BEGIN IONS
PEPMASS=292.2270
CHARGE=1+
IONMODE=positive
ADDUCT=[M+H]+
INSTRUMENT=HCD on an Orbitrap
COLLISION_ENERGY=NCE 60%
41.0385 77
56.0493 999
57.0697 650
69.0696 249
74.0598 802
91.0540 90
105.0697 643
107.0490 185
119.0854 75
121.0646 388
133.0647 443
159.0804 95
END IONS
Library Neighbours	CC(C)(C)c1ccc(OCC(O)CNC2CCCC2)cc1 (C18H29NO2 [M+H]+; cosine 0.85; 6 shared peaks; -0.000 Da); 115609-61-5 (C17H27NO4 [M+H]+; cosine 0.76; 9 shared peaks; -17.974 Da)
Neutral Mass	291.2198
Formula	C18H29NO2
Name	penbutolol
Smiles	CC(C)(C)NCC(O)COc1ccccc1C1CCCC1
